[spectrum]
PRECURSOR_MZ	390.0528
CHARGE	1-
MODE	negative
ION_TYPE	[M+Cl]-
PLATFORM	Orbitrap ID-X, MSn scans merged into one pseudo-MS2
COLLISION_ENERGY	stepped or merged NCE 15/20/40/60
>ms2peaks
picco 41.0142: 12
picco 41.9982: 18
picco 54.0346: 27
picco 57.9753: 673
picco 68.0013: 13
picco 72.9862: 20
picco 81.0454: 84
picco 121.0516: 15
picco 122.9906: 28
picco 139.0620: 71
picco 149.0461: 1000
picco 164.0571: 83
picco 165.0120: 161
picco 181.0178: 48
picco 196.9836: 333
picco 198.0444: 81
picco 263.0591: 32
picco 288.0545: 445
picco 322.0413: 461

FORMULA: C17H14ClN5O2
RDBE: 13
SMILES: O=c1c2cnc3nc(-c4ccc(Cl)cc4)nn3c2ccn1CCCO
